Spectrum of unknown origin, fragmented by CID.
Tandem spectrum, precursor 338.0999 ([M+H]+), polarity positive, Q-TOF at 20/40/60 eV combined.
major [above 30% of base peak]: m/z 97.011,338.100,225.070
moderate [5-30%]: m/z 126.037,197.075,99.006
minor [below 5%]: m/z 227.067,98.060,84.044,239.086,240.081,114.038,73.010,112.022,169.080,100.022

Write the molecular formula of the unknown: C15H19N3O2S2. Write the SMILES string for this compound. Cc1csc(C2CN(CC(=O)NCc3cccs3)CCO2)n1. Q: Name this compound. 2-[2-(4-methyl-1,3-thiazol-2-yl)morpholin-4-yl]-N-[(thiophen-2-yl)methyl]acetamide.
